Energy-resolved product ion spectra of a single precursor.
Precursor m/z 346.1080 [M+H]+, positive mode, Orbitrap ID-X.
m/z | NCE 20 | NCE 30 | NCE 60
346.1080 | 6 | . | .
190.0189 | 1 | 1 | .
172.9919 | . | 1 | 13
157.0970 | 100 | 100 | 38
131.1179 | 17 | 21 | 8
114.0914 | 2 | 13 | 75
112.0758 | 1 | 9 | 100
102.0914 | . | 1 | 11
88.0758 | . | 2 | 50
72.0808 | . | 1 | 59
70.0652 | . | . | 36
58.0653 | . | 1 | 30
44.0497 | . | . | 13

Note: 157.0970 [C7H13N2O2+] is the top peak at low CE, replaced by 112.0758 [C6H10NO+] once the energy is high.
Question: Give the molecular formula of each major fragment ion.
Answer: 172.9919 C8H7Cl2+, 157.0970 C7H13N2O2+, 131.1179 C6H15N2O+, 114.0914 C6H12NO+, 112.0758 C6H10NO+, 102.0914 C5H12NO+, 88.0758 C4H10NO+, 72.0808 C4H10N+
Question: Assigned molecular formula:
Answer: C15H21Cl2N3O2
Question: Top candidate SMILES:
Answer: C(NC(=O)NCCc1cc(Cl)cc(Cl)c1)C1CN(C)CCO1
